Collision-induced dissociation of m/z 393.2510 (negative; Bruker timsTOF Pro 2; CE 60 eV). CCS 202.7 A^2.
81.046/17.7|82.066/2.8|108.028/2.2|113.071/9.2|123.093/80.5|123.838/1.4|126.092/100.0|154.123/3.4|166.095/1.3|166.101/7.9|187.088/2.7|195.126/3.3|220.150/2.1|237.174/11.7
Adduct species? [M+HCOO]-
Molecular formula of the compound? C19H32N4O2
How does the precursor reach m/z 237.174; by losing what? C8H12O3
Give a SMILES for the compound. Cc1nn(C(C)C)cc1C(=O)NC(C)C(C)NC(=O)C1CCCCC1
Library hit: N-(3-{[3-methyl-1-(propan-2-yl)-1H-pyrazol-4-yl]formamido}butan-2-yl)cyclohexanecarboxamide
